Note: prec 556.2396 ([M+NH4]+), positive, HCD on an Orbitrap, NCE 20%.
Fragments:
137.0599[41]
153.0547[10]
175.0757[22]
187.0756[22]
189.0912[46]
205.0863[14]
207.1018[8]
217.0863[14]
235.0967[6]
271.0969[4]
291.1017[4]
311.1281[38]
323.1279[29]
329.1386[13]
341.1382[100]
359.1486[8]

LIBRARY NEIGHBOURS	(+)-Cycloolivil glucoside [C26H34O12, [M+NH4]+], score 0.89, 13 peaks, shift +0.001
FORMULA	C26H34O12
FRAGMENTS	341.1382 C20H21O5+; 323.1279 C20H19O4+; 311.1281 C19H19O4+; 189.0912 C12H13O2+; 137.0599 C8H9O2+
RDBE	10
NP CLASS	Shikimates and Phenylpropanoids / Lignans / Furanoid lignans
SMILES	COc1cc(C(O)C2COC(c3ccc(OC4OC(CO)C(O)C(O)C4O)c(OC)c3)C2CO)ccc1O
NAME	challenge-125
